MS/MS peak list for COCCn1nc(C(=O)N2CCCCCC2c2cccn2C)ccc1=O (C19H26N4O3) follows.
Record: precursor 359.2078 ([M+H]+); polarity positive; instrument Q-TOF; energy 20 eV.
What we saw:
S [>30%]	162.1286 [C11H16N+], 278.1508 [C14H20N3O3+]
M [5-30%]	181.0615 [C8H9N2O3+], 246.1246 [C13H16N3O2+], 359.2084 [C19H27N4O3+]
W [<5%]	108.0814 [C7H10N+], 327.1827 [C18H23N4O2+]
